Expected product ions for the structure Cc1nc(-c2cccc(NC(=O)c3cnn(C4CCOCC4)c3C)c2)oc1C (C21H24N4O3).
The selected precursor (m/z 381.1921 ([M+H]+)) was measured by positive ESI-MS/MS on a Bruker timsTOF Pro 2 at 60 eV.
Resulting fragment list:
109.040|100
119.061|4
120.046|5
146.085|5
189.103|32
201.103|3
Ion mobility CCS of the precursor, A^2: 208.1
